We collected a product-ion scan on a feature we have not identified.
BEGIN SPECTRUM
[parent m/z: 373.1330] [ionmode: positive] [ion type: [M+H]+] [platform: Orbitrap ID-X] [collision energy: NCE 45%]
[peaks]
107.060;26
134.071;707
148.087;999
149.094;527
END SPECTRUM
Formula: C18H20N4O3S. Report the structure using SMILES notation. Cc1ncc(NS(=O)(=O)c2ccc3c(c2)CCCC(=O)N3)c(C2CC2)n1.
